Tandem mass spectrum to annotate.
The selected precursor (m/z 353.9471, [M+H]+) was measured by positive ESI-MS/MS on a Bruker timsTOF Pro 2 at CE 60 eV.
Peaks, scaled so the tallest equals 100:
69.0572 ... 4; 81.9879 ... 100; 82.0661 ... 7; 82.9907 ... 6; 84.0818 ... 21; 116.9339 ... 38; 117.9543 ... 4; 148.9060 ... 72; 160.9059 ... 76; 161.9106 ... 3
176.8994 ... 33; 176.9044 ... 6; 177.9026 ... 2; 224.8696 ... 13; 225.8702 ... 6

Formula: C10H12BrNO4S2. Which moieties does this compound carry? carboxylic acid, sulfonamide, pyrrolidine, thiophene, aryl bromide. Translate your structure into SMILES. CC1CCC(C(=O)O)N1S(=O)(=O)c1sccc1Br.
